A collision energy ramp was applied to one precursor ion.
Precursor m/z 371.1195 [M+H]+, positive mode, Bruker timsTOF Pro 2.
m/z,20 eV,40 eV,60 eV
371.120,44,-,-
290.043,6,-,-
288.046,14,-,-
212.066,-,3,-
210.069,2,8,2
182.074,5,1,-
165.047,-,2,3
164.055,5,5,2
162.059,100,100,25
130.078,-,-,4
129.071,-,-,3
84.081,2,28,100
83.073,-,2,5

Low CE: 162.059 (C6H12NO2S+) most intense. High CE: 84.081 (C5H10N+) most intense.
Formula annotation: C17H23ClN2O3S. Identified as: 2-[3-(4-chlorophenyl)pyrrolidine-1-carbonyl]-1-methanesulfonylpiperidine. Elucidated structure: C1CCCN(S(C)(=O)=O)C1C(=O)N1CCC(c2ccc(Cl)cc2)C1.
